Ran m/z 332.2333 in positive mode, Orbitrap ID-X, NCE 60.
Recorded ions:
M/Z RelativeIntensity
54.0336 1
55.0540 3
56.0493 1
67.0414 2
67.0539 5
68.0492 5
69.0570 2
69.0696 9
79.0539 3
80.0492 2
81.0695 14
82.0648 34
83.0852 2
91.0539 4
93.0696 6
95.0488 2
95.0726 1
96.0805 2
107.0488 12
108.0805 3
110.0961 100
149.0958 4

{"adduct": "[M+H]+", "neutral_mass": "331.2260", "precursor_ion": "C19H30N3O2+", "fragments": "110.0961 C7H12N+, 82.0648 C5H8N+, 81.0695 C6H9+", "diagnostic_ions": "91.0539 = benzyl/tropylium", "formula": "C19H29N3O2", "rdbe": "7", "groups": "amide, secondary amine, benzene ring, pyrrolidine", "smiles": "CC(C)Oc1cccc(CNC(=O)CNC2CCNC23CCC3)c1"}
